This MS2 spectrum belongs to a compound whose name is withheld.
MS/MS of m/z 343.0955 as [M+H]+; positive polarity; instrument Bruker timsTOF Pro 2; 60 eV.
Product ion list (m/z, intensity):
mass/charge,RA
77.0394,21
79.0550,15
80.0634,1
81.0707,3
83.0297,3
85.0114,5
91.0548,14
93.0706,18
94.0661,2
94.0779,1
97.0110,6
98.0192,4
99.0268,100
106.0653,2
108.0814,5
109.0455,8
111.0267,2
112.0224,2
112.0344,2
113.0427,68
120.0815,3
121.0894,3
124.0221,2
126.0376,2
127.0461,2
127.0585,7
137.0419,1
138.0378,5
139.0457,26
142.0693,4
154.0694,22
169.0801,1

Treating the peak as [M+H]+ leaves a neutral of 343.0955 - 1.0073 = 342.0882 Da.
Accurate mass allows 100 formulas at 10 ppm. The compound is C15H19FN2O2S2 (+3.0 ppm, 7 rings plus double bonds).
The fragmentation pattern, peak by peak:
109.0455 C7H6F+, loss of C8H14N2O2S2; fluorobenzyl
91.0548 C7H7+, loss of C8H13FN2O2S2
Final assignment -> N-[(4-tert-butyl-1,3-thiazol-2-yl)methyl]-2-fluoro-6-methylbenzene-1-sulfonamide, C15H19FN2O2S2, Cc1cccc(F)c1S(=O)(=O)NCc1nc(C(C)(C)C)cs1
